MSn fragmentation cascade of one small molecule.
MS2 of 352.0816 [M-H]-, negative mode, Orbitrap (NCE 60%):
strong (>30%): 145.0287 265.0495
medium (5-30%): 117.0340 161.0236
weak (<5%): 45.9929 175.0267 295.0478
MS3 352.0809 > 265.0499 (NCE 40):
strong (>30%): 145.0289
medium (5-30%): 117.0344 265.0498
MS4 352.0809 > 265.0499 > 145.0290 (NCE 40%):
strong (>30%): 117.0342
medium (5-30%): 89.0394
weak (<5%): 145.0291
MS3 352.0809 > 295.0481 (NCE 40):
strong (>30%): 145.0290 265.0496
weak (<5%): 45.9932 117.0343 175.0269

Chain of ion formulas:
C19H14NO6- -(C3H5NO2)-> C16H9O4- -(C7H4O2)-> C9H5O2-
C19H14NO6- -(C3H5O)-> C16H9NO5-
formula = C19H15NO6
smiles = CC(=O)CC(c1ccc([N+](=O)[O-])cc1)c1c(O)c2ccccc2oc1=O
name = Acenocoumarol
